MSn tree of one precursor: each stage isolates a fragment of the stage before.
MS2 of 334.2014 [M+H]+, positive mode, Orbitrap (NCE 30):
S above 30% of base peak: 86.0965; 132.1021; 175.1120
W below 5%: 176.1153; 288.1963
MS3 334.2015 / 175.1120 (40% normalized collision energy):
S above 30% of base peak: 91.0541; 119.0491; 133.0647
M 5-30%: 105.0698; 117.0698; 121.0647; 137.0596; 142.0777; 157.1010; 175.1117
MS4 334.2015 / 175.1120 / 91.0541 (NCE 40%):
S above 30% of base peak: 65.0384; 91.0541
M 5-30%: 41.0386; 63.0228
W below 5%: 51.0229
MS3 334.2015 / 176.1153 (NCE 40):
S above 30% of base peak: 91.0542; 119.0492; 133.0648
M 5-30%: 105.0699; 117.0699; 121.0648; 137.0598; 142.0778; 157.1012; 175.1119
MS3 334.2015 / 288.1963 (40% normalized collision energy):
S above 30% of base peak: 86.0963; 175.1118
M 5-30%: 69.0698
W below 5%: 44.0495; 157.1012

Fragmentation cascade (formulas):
C19H28NO4+, minus C7H13NO3 gives C12H15O+, minus C5H8O gives C7H7+
C19H28NO4+, minus CH2O2 gives C18H26NO2+
{"formula": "C19H27NO4", "smiles": "C(C)(CC)C(NC(=O)Cc1ccc2c(c1)CCC(C)(C)O2)C(=O)O"}
